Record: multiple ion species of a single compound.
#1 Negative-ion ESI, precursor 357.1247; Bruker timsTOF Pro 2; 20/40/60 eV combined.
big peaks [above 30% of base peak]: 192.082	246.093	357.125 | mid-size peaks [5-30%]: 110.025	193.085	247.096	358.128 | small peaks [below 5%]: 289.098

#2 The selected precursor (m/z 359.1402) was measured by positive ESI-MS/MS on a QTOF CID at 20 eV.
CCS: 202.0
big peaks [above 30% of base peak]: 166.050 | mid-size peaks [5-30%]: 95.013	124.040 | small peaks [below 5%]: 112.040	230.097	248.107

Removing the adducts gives 358.1320 from 357.1247 as [M-H]-, 358.1329 from 359.1402 as [M+H]+.
Elemental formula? C22H18N2O3. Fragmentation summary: from the [M+H]+ precursor, 166.050 C8H8NO3+, 124.040 C6H6NO2+, 95.013 C5H3O2+. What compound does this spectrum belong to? 3-[(furan-2-yl)formamido]-N-[3-(2-phenylethynyl)phenyl]propanamide. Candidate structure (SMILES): O=C(CCNC(=O)c1ccco1)Nc1cccc(C#Cc2ccccc2)c1.
